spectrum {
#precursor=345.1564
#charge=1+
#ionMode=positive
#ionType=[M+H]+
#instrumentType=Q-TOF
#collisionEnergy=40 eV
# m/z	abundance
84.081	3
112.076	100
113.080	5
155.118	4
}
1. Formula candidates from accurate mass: C14H21FN4O5 (-1.4 ppm), C10H17F5N8 (-1.5 ppm), C17H20N4O4 (+1.9 ppm), C20H19F3N2 (-2.6 ppm), C14H26F2O5S (+6.5 ppm); 61 CHNOPSFCl formulas within 10 ppm
2. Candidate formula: C17H20N4O4
3. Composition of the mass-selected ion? C17H21N4O4+
4. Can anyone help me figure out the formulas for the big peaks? 155.118 C8H15N2O+, 112.076 C6H10NO+, 84.081 C5H10N+
5. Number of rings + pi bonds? 10
6. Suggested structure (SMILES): CN(CCN1CCCC1=O)Cc1nc(-c2ccc3c(c2)OCO3)no1
